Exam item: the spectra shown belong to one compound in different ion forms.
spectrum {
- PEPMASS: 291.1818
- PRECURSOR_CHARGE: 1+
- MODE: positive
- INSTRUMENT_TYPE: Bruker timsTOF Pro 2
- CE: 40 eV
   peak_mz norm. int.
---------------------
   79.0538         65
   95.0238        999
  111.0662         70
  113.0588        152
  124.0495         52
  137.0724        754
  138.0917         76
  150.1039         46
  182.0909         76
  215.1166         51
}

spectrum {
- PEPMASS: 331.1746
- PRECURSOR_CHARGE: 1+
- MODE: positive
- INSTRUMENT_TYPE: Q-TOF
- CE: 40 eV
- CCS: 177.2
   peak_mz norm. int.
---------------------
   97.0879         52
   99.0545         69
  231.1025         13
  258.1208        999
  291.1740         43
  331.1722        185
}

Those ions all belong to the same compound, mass 308.1851 from 291.1818 as [M+H-H2O]+, 308.1854 from 331.1746 as [M+Na]+.
Provide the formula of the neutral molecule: C15H24N4O3. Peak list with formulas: from the [M+Na]+ precursor, 258.1208 C12H17N3NaO2+; 99.0545 C4H7N2O+; 97.0879 C6H11N+. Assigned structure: CNC(=O)CC1(O)CCCN(C(=O)c2cn(C(C)C)cn2)C1.
